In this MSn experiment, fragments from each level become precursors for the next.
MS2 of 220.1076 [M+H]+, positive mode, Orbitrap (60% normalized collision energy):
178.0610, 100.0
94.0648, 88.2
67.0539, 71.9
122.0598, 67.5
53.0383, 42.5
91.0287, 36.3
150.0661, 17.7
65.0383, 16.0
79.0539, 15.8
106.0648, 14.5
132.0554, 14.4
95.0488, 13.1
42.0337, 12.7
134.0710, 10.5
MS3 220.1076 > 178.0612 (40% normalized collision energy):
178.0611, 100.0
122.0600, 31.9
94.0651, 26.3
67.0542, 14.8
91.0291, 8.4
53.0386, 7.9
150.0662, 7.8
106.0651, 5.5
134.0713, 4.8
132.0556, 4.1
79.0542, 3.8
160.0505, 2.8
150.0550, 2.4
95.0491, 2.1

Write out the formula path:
C11H14N3O2+ -(C3H6)-> C8H8N3O2+
Neutral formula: C11H13N3O2
Proposed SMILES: Cc1cc(C(=O)O)c2cnn(C(C)C)c2n1
